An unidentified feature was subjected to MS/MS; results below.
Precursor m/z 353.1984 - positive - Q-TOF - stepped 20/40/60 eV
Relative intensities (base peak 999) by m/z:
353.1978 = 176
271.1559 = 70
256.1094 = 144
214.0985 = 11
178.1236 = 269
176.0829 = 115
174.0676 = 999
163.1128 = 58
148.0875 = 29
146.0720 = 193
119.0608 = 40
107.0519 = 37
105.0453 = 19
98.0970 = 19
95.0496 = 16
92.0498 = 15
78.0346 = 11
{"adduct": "[M+H]+", "precursor_ion": "C20H25N4O2+", "fragments": "178.1236 C11H16NO+, 174.0676 C9H8N3O+, 146.0720 C8H8N3+", "formula": "C20H24N4O2", "rdbe": "11", "groups": "amide, pyridine, piperidine, furan, pyrazole", "smiles": "Cc1ccc(C2CC(C)CCN2C(=O)c2cnc3c(c2)c(C)nn3C)o1"}
